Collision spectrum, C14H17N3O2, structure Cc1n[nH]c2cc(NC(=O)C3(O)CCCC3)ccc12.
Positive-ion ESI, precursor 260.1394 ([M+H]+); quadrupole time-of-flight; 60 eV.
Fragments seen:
strong (>30%): 78.0353 80.0510 105.0470 106.0299 107.0617 131.0612 132.0690 133.0406 133.0655 148.0878 159.0434 174.0672
medium (5-30%): 104.0505 119.0615 145.0765 146.0738
CCS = 167.9
